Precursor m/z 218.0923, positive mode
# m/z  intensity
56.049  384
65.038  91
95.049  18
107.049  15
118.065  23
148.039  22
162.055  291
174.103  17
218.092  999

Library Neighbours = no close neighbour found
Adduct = [M+H]+
Formula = C11H11N3O2
Smiles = Cc1nnc(-c2ccc(C(=O)O)cc2)n1C
Instrument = Orbitrap ID-X, MSn scans merged into one pseudo-MS2
Collision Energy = stepped or merged NCE 20/40/60
